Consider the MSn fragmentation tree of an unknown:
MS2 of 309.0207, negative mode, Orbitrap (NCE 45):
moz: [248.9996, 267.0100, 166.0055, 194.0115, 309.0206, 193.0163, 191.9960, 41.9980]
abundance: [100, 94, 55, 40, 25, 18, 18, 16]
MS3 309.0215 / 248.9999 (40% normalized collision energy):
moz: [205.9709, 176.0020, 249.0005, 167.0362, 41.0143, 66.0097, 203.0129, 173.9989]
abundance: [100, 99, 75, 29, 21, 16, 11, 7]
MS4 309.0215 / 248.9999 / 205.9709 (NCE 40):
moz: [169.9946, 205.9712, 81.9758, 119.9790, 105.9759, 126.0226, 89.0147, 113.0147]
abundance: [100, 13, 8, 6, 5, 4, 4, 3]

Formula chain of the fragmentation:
C12H10ClN4O2S-, minus C2H4O2 gives C10H6ClN4S-, minus CH3N2 gives C9H3ClN2S-
- How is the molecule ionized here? [M-H]-
- State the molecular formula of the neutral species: C12H11ClN4O2S
- Best-matching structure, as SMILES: c1(-c2n[nH]c(SC)nc2=O)cc(Cl)ccc1NC(C)=O
